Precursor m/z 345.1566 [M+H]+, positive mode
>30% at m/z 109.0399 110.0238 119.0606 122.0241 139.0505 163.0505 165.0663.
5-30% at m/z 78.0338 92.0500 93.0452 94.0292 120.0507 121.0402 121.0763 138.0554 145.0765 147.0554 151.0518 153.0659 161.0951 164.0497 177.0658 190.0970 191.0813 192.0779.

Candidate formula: C17H20N4O4. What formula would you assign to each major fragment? 165.0663 C8H9N2O2+, 122.0241 C6H4NO2+, 119.0606 C7H7N2+, 110.0238 C5H4NO2+, 109.0399 C5H5N2O+. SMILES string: n1cc(C(=O)OCC)ccc1N1CCN(C(=O)c2cc(C)on2)CC1. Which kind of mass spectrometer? Bruker timsTOF Pro 2. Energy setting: 60 eV. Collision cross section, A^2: 181.5.
